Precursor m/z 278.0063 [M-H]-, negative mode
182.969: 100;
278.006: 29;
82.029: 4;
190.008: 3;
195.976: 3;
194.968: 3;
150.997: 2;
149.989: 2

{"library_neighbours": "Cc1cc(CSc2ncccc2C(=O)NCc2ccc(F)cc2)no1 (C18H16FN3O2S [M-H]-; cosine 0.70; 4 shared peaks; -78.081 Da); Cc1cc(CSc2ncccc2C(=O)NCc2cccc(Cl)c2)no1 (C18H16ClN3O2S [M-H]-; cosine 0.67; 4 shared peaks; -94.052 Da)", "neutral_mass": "279.0136", "candidate_formulas": "C11H9N3O2S2 (-0.2 ppm), C16H3F2NO2 (+1.4 ppm), C8H10NO8P (-3.0 ppm); 47 CHNOPSFCl formulas within 10 ppm", "formula": "C11H9N3O2S2", "fragments": "182.969 C6H3N2OS2-; 82.029 C4H4NO-", "rdbe": "9", "smiles": "Cc1cc(CSc2nc3sccc3c(=O)[nH]2)no1", "instrument": "Bruker timsTOF Pro 2", "collision_energy": "stepped 20/40/60 eV", "ccs": "160.9"}
